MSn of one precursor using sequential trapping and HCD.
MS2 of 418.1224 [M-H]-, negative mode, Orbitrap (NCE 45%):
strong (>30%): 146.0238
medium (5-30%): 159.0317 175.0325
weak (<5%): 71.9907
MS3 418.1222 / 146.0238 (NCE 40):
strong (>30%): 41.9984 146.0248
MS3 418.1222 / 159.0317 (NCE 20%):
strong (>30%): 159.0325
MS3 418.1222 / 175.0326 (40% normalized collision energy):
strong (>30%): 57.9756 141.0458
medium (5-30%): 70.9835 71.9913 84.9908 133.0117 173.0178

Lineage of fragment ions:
C23H20N3O3S-, minus C15H16N2OS gives C8H4NO2-
C23H20N3O3S-, minus C14H15N2OS gives C9H5NO2-
C23H20N3O3S-, minus C14H13NO3 gives C9H7N2S-
Anyone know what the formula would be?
C23H21N3O3S
Propose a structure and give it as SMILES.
CC(C)CC(C(=O)Nc1nc(-c2ccccc2)cs1)N1C(=O)c2ccccc2C1=O
Record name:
2-(1,3-dioxo-1,3-dihydro-2H-isoindol-2-yl)-4-methyl-N-(4-phenyl-1,3-thiazol-2-yl)pentanamide
